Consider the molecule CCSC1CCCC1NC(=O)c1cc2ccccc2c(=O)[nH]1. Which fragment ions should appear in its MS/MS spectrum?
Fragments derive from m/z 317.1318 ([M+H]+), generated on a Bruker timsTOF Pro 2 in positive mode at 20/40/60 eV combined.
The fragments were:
144.045 [999](C9H6NO+) 317.132 [462](C17H21N2O2S+) 89.039 [445] 172.040 [394](C10H6NO2+) 129.074 [189](C7H13S+) 255.113 [101](C15H15N2O2+) 117.034 [81] 67.054 [76](C5H7+) 238.087 [53](C15H12NO2+) 189.066 [35](C10H9N2O2+)
CCS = 175.8
